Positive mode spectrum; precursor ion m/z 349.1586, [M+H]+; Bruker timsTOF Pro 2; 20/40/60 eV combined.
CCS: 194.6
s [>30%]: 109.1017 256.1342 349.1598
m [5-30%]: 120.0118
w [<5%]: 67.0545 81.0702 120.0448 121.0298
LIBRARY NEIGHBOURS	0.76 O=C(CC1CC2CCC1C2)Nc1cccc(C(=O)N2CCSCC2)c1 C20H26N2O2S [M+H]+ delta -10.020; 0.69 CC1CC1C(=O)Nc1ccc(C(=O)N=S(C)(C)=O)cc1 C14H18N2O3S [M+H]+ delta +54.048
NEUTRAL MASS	348.1508
FORMULA	C18H24N2O3S
FRAGMENTS	256.1342 C16H18NO2+, 120.0118 C3H6NO2S+, 109.1017 C8H13+
GROUPS	amide, benzene ring
SMILES	O=C(Nc1ccc(C(=O)N=S(C)(C)=O)cc1)C1(C)CC2CCC1C2
